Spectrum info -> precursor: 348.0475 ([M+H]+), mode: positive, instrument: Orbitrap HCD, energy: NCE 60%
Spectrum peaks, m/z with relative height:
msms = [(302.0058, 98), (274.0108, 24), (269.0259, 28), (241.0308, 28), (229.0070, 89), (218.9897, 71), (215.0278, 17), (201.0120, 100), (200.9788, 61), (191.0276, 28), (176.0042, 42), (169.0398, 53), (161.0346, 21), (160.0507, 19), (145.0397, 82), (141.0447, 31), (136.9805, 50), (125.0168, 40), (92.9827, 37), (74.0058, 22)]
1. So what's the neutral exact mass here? 347.0398
2. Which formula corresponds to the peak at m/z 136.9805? C5HN2OS+
3. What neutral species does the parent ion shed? C2H6O (ethanol) to 302.0058, C3H6O2 (C3H6O2 (methyl acetate or propionic acid)) to 274.0108
4. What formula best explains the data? C15H13N3O3S2
5. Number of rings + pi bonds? 11
6. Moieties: ester, thioether, benzene ring, pyrimidine
7. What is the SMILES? c1ccc2oc(Sc3nc(SC)ncc3C(=O)OCC)nc2c1
